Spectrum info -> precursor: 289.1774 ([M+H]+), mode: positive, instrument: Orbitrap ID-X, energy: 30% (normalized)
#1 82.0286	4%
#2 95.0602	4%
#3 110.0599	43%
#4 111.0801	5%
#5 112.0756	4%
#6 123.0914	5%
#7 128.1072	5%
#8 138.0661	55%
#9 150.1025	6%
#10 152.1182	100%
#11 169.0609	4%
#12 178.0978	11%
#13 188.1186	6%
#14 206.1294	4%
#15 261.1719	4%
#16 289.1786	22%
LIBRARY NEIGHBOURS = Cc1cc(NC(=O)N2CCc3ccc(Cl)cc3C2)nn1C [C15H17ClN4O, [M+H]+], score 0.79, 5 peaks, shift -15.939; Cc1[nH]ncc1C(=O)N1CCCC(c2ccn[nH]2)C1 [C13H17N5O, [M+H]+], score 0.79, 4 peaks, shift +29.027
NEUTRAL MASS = 288.1699
CANDIDATE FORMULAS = C14H20N6O (+0.9 ppm), C14H28N2S2 (+2.5 ppm), C11H21FN6O2 (-3.0 ppm), C13H24F4O2 (-3.9 ppm), C12H25N4O2P (-4.8 ppm); 7 CHNOPSFCl formulas within 5 ppm
FORMULA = C14H20N6O
FRAGMENTS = 178.0978 C9H12N3O+, 152.1182 C8H14N3+, 150.1025 C8H12N3+, 138.0661 C6H8N3O+, 128.1072 C7H14NO+, 123.0914 C7H11N2+, 111.0801 C7H11O+, 110.0599 C6H8NO+
SMILES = CCn1cc(CC(=O)N2CCCC(c3ncc[nH]3)C2)nn1
